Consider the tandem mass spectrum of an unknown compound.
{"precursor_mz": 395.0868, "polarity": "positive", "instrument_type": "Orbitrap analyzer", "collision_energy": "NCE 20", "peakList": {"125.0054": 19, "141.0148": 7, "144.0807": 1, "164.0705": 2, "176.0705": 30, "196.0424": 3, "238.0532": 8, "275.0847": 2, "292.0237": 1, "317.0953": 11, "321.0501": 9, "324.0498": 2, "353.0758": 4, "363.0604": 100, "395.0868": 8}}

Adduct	[M+H]+
Formula	C18H16F2N2O4S
Smiles	COC(=O)c1c(NC(=O)c2c(F)cccc2F)sc2c1CCN(C(C)=O)C2
